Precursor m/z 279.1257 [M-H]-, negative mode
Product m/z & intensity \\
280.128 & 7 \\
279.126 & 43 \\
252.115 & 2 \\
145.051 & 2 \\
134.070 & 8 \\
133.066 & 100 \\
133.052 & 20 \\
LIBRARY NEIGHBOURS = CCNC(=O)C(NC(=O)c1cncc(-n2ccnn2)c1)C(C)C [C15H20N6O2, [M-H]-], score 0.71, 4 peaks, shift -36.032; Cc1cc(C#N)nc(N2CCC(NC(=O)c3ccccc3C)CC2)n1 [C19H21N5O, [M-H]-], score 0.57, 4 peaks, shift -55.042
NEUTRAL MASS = 280.1324
CANDIDATE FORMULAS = C16H16N4O (+2.0 ppm), C13H17FN4O2 (-2.1 ppm), C9H13FN10 (+7.5 ppm), C13H22F2O2S (+7.6 ppm), C11H22FN2O3P (-8.0 ppm); 19 CHNOPSFCl formulas within 10 ppm
FORMULA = C16H16N4O
FRAGMENTS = 133.066 C9H9O-; 133.052 C6H5N4-
GROUPS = phenol; nitrile; benzene ring
SMILES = Cc1cnc(N2CCc3cc(O)c(C)cc3C2)c(C#N)n1
INSTRUMENT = Bruker timsTOF Pro 2
COLLISION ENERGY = 20/40/60 eV combined
CCS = 174.1
